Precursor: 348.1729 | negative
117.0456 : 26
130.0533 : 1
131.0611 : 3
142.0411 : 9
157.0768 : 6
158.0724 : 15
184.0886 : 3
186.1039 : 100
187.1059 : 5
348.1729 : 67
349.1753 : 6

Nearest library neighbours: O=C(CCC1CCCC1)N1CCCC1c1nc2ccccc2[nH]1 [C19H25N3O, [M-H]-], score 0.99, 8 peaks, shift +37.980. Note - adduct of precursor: [M-H]-. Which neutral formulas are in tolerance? C12H25FN7O2P (+3.0 ppm), C21H23N3O2 (+3.3 ppm), C18H27N3O2S (-6.4 ppm); 37 CHNOPSFCl formulas within 10 ppm. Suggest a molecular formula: C21H23N3O2. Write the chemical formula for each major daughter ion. 186.1039 C11H12N3-, 158.0724 C9H8N3-, 157.0768 C10H9N2-, 142.0411 C8H4N3-, 117.0456 C7H5N2-. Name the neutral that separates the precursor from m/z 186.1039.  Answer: C10H10O2. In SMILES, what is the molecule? COc1ccccc1CCC(=O)N1CCCC1c1nc2ccccc2[nH]1. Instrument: Bruker timsTOF Pro 2. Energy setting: 20/40/60 eV combined. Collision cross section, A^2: 255.8.
